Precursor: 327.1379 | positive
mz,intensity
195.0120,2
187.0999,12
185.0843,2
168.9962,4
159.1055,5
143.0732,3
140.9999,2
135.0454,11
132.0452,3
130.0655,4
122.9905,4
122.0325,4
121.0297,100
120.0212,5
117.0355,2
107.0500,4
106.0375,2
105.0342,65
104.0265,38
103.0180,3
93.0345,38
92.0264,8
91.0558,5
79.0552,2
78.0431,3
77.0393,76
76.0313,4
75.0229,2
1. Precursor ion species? [M+H]+
2. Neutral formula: C15H22N2O4S
3. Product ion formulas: 187.0999 C12H13NO+, 105.0342 C7H5O+, 104.0265 C7H4O+, 93.0345 C6H5O+, 77.0393 C6H5+
4. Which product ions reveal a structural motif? 105.0342 = benzoyl, 77.0393 = phenyl
5. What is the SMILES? COCCS(=O)(=O)c1ccc(C(=O)N2CCCC(N)C2)cc1
6. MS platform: Bruker timsTOF Pro 2
7. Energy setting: 60 eV
8. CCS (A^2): 184.9
